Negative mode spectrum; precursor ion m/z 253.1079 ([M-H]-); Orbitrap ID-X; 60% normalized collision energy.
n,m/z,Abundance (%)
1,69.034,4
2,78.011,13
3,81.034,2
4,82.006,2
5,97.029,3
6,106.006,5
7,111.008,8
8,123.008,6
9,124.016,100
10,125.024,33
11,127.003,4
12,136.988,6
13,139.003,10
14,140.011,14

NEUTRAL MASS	254.1154
PRECURSOR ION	C13H17O5-
FRAGMENTS	140.011 C6H4O4-, 125.024 C6H5O3-, 124.016 C6H4O3-
FORMULA	C13H18O5
RDBE	5
CLASS	Benzoic acids and derivatives
GROUPS	ester, phenol, benzene ring
SMILES	CCCCCCOC(=O)c1cc(O)c(O)c(O)c1
NAME	Hexyl gallate
